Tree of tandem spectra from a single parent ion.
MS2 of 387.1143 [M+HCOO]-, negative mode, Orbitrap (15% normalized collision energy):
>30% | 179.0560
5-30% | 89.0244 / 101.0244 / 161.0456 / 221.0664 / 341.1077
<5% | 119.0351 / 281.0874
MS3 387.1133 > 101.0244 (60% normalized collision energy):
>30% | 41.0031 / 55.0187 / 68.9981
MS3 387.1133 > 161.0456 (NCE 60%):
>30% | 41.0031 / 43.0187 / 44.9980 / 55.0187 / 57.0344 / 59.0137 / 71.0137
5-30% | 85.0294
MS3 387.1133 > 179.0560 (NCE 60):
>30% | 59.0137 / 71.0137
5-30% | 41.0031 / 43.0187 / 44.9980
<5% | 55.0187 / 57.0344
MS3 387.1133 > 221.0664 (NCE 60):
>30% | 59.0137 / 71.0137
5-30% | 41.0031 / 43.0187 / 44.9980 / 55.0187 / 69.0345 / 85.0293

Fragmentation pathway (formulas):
C13H23O13- -(C9H18O10)-> C4H5O3-
C13H23O13- -(C7H14O8)-> C6H9O5-
C13H23O13- -(C7H12O7)-> C6H11O6-
C13H23O13- -(C5H10O6)-> C8H13O7-
1. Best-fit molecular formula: C12H22O11
2. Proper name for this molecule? Melibiose, pure
3. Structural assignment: O=CC(O)C(O)C(O)C(O)COC1OC(CO)C(O)C(O)C1O
